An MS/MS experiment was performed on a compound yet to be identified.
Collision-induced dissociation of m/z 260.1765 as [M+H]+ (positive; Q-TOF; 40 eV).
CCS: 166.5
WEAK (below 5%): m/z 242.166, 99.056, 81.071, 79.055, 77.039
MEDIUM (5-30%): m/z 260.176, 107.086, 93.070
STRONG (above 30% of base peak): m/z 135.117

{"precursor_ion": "C15H22N3O+", "fragments": "242.166 C15H20N3+, 135.117 C10H15+, 107.086 C8H11+, 93.070 C7H9+, 79.055 C6H7+", "formula": "C15H21N3O", "name": "N-(3-methyl-1H-pyrazol-5-yl)adamantane-1-carboxamide", "smiles": "Cc1cc(NC(=O)C23CC4CC(CC(C4)C2)C3)[nH]n1"}
